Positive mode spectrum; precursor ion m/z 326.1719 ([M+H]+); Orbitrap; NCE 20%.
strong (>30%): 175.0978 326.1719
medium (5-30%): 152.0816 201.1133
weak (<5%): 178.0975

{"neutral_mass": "325.1651", "precursor_ion": "C16H20N7O+", "fragments": "201.1133 C11H13N4+, 175.0978 C9H11N4+, 152.0816 C7H10N3O+", "formula": "C16H19N7O", "rdbe": "11", "groups": "methoxy; piperazine; pyrazole; pyrimidine", "name": "4-methoxy-2-(4-{2-methylpyrazolo[1,5-a]pyrazin-4-yl}piperazin-1-yl)pyrimidine", "smiles": "COc1ccnc(N2CCN(c3nccn4nc(C)cc34)CC2)n1"}
